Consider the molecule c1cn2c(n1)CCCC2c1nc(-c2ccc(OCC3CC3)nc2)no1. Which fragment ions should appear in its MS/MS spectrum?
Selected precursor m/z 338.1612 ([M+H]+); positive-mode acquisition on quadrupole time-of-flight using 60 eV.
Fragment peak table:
+++ (> 30 %): [121.0766]
++ (5–30 %): [136.0510; 118.0405; 106.0530; 119.0609; 81.0447; 107.0607]
+ (≤ 5 %): [91.0294]
Collision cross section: 194.4
